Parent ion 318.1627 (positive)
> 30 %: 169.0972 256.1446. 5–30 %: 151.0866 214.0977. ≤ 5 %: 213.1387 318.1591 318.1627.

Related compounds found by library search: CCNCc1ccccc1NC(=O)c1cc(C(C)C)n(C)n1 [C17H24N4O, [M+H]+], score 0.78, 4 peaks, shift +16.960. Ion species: [M+H]+. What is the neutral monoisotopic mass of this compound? 317.1562. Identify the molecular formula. C17H23N3OS. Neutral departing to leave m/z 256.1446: C2H6S. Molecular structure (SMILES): CCSCc1cccc(NC(=O)c2cc(C(C)C)n(C)n2)c1. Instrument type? Orbitrap ID-X. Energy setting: NCE 20%.
